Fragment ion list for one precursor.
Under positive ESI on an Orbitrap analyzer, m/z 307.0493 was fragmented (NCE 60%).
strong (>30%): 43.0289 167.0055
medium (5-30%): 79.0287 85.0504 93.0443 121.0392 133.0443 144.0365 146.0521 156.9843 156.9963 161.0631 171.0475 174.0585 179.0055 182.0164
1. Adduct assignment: [M+H]+
2. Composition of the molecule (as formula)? C12H8ClFN6O
3. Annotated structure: Nc1nnnn1N=Cc1ccc(-c2ccc(F)c(Cl)c2)o1
